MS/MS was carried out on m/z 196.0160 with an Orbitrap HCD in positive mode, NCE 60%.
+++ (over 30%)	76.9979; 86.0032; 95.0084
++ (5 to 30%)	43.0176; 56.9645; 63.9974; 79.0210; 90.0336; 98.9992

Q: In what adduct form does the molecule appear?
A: [M+H-H2O]+
Q: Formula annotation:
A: C9H8ClNO3
Q: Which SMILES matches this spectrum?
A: CC(=O)Nc1ccc(Cl)c(C(=O)O)c1
Q: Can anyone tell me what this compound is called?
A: 5-acetamido-2-chlorobenzoic acid
